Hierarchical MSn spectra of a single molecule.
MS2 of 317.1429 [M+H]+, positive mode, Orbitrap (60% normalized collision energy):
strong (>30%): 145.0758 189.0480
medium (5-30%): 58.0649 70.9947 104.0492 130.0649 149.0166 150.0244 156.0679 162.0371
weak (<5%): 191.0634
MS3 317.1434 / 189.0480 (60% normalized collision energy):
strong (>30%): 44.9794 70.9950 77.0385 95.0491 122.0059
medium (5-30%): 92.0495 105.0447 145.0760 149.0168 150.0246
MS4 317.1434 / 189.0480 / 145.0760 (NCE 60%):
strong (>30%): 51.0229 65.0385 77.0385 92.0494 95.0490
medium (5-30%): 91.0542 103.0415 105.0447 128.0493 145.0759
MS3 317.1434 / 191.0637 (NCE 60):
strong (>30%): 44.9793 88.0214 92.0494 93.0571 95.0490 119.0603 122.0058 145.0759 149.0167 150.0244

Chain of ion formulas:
C16H21N4OS+, minus C6H12N2O gives C10H9N2S+, minus CS gives C9H9N2+
C16H21N4OS+, minus C6H10N2O gives C10H11N2S+
From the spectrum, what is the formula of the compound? C16H20N4OS
Molecular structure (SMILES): CN1CCC(N(C)Cc2csc(Nc3ccccc3)n2)C1=O
Which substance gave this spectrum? 1-methyl-3-[methyl({[2-(phenylamino)-1,3-thiazol-4-yl]methyl})amino]pyrrolidin-2-one
